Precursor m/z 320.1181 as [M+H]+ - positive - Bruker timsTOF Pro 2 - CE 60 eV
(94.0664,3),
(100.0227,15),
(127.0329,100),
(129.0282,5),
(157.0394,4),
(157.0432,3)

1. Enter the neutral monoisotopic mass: 319.1103
2. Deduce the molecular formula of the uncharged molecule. C14H17N5O2S
3. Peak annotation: 157.0432 C6H9N2OS+, 127.0329 C5H7N2S+, 100.0227 C4H6NS+, 94.0664 C6H8N+
4. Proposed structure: O=C(Nc1nc2c(s1)COCC2)NC1CCc2[nH]ncc2C1
